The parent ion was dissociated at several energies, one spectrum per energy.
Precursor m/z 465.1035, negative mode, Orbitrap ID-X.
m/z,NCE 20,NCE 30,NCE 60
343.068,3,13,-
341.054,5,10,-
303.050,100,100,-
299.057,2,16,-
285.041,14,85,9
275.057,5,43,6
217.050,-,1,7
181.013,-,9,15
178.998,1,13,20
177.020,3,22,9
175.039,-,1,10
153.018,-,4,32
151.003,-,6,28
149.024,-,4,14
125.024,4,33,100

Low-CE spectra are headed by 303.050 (C15H11O7-); high-CE spectra are headed by 125.024 (C6H5O3-).
adduct	[M-H]-
formula	C21H22O12
np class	Shikimates and Phenylpropanoids > Flavonoids
smiles	O=C1c2c(O)cc(OC3OC(CO)C(O)C(O)C3O)cc2OC(c2ccc(O)c(O)c2)C1O
name	Taxifolin 7-glucoside
reported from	Rhododendron prunifolium, Rhododendron bakeri
